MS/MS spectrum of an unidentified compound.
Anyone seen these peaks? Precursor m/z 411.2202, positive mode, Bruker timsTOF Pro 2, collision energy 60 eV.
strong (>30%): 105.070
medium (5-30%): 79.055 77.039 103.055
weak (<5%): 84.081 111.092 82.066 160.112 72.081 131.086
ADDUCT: [M+H]+
DIAGNOSTIC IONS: 77.039 = phenyl
FORMULA: C23H27FN4O2
RDBE: 12
SMILES: Cc1ccccc1CN1CCCN(Cc2nc(COc3ccc(F)cc3)no2)CC1
